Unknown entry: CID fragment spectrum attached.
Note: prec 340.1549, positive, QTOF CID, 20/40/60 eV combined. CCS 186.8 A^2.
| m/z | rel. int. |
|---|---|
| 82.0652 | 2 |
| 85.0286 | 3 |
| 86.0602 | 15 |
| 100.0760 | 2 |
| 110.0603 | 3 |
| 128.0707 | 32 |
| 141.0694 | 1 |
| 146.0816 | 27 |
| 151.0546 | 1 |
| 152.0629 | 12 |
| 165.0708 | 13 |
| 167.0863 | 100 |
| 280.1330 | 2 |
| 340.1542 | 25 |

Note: [M+H]+ assumed; M = 340.1549 - 1.0073 = 339.1476 Da.
For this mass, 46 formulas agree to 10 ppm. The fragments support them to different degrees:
C11H23FN5O4P +1.3 ppm, 100%
C20H21NO4 +1.7 ppm, 100%
C11H26N5O3PS -5.2 ppm, 99%
Rather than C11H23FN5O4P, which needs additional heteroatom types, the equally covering C20H21NO4 is selected (+1.7 ppm, RDBE 11).
Peak-by-peak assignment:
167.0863 C13H11+, loss of C7H11NO4
165.0708 C13H9+, loss of C7H13NO4
152.0629 C12H8+, loss of C8H14NO4
146.0816 C6H12NO3+, loss of C14H10O
128.0707 C6H10NO2+, loss of C14H12O2
86.0602 C4H8NO+, loss of C16H14O3
Fragments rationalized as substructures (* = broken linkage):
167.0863 *Cc1ccc(-c2ccccc2)cc1
165.0708 *Cc1ccc(-c2ccccc2)cc1
152.0629 *c1ccc(-c2ccccc2)cc1
146.0816 *N1CCOC(CC(=O)O)C1
All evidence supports C20H21NO4 with the connectivity O=C(O)CC1CN(C(=O)Cc2ccc(-c3ccccc3)cc2)CCO1.
